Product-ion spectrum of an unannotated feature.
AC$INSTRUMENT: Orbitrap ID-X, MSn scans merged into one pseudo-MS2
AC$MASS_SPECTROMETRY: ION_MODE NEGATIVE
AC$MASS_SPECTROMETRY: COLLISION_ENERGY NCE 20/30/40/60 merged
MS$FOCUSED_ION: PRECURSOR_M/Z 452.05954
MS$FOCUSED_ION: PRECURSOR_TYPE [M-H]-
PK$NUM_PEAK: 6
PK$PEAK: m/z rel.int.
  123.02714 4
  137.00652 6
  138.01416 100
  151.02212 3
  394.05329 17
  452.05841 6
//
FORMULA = C21H18F3NO3S2
SMILES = Cc1cc(SCc2sc(-c3ccc(C(F)(F)F)cc3)nc2C)ccc1OCC(=O)O
